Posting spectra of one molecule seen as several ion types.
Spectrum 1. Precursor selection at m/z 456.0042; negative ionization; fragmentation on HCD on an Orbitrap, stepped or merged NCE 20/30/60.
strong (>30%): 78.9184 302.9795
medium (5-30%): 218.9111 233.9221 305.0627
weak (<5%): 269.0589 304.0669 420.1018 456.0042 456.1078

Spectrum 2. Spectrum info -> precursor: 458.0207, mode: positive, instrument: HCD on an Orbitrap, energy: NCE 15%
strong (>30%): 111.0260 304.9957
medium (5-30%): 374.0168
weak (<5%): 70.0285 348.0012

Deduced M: 457.0115 from 456.0042 as [M-H]-, 457.0134 from 458.0207 as [M+H]+.
formula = C17H20BrN3O3S2
fragments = from the [M-H]- precursor, 302.9795 C10H12BrN2O2S-; 233.9221 C6H5BrNO2S-; 218.9111 C6H4BrO2S-; 78.9184 Br-
smiles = CC(NC(=O)N1CCN(S(=O)(=O)c2cccc(Br)c2)CC1)c1cccs1
